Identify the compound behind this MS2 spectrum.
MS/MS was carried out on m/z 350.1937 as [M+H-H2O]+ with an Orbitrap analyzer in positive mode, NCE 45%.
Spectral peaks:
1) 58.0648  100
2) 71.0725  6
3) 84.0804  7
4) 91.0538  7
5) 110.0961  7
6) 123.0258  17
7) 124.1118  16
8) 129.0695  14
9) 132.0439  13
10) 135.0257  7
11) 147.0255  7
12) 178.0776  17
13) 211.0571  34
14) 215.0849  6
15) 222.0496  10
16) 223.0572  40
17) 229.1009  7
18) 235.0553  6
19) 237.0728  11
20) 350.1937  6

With [M+H-H2O]+ as the ion type, we get M = 350.1937 + 17.0033 = 367.1970.
Q: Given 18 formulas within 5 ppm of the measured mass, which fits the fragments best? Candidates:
C23H29NOS 0.0 ppm, 94%
C17H28F3NO4 -0.1 ppm, 74%
C15H25N7O4 +0.5 ppm, 84%
C13H27F2N7OS +1.1 ppm, 80%
C20H30FNO2S -3.1 ppm, 61%
C23H29NOS explains m/z 123.0258 as C7H7S+, a fragment for which C15H25N7O4 has no subformula.
The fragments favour C23H29NOS (0.0 ppm; RDBE 10).
Working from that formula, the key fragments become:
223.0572 C15H11S+, loss of C8H17N
211.0571 C14H11S+, loss of C9H17N
178.0776 C14H10+, loss of C9H18NS
129.0695 C10H9+, loss of C13H19NS
124.1118 C8H14N+, loss of C15H14S
123.0258 C7H7S+, loss of C16H21N
58.0648 C3H8N+, loss of C20H20S; dimethyliminium
Confirmed: CN(C)CC1CCCCC1C1(O)c2ccccc2CSc2ccccc21 (C23H29NOS).
